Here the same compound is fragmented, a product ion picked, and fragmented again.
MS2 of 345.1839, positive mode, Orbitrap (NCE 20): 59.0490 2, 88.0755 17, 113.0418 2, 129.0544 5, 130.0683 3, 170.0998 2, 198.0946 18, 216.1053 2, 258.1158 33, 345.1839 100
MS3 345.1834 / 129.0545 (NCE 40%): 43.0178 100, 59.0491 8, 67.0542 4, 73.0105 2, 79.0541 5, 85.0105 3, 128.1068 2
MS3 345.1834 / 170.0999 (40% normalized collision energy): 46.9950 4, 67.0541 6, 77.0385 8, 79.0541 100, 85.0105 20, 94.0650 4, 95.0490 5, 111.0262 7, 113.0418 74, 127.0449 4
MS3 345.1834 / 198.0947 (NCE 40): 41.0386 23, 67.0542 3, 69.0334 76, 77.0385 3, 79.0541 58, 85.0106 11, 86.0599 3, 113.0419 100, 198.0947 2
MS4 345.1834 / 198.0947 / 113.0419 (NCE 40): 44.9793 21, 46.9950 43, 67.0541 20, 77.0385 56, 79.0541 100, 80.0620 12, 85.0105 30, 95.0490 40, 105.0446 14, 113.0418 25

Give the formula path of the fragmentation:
C16H29N2O4S+, minus C10H20N2OS gives C6H9O3+
C16H29N2O4S+, minus C7H13NO4 gives C9H16NS+
C16H29N2O4S+, minus C6H13NO3 gives C10H16NOS+, minus C4H7NO gives C6H9S+
Adduct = [M+H]+
Formula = C16H28N2O4S
Smiles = CC(=O)OC(C)(C)C(=O)NCC1(N2CCOCC2)CCSCC1
